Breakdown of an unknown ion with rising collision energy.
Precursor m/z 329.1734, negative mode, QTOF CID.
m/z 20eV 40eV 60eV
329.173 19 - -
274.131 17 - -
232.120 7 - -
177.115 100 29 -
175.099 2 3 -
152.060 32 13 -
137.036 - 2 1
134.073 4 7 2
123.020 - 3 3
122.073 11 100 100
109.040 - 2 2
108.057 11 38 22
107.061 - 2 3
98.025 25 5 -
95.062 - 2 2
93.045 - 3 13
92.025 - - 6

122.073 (C6H8N3-) becomes the base peak at high energy, while 177.115 (C9H13N4-) holds that role at low energy.
Adduct	[M-H]-
Fragments	177.115 C9H13N4-; 122.073 C6H8N3-; 108.057 C5H6N3-; 93.045 C5H5N2-
Formula	C16H22N6O2
Smiles	CCc1noc(C)c1NC(=O)N1CCN(c2ccnc(C)n2)CC1
Name	N-(3-ethyl-5-methyl-1,2-oxazol-4-yl)-4-(2-methylpyrimidin-4-yl)piperazine-1-carboxamide
